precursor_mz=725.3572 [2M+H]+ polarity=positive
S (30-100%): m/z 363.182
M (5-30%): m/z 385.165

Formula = C21H22N4O2
Fragments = 363.182 C21H23N4O2+
Rdbe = 13
Instrument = Bruker timsTOF Pro 2
Collision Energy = 40 eV
Ccs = 250.3
